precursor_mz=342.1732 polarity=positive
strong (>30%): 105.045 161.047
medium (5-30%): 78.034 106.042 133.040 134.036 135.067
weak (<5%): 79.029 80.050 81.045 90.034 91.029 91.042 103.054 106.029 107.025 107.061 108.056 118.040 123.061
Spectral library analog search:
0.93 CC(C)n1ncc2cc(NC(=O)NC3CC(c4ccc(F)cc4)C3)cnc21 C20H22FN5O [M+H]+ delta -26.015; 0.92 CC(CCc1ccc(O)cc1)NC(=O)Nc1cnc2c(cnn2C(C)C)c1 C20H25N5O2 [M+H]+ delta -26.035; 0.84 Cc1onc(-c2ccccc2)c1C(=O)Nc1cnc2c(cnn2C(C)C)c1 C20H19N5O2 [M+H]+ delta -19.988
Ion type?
[M+H]+
Formulas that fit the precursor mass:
C18H20FN5O (+2.2 ppm), C18H23N5S (-4.4 ppm), C14H26ClF2N3O2 (-6.6 ppm), C17H28ClN3S (-9.7 ppm); 37 CHNOPSFCl formulas within 10 ppm
Candidate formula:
C18H20FN5O
Determine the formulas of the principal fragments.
161.047 C7H5N4O+, 135.067 C6H7N4+
Which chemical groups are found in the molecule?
urea, benzene ring, pyridine, pyrazole, aryl fluoride
Connectivity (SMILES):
CC(C)n1ncc2cc(NC(=O)NCCc3ccccc3F)cnc21
Name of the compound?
1-[2-(2-fluorophenyl)ethyl]-3-[1-(propan-2-yl)-1H-pyrazolo[3,4-b]pyridin-5-yl]urea
MS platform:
Bruker timsTOF Pro 2
CE:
60 eV
CCS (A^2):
186.5
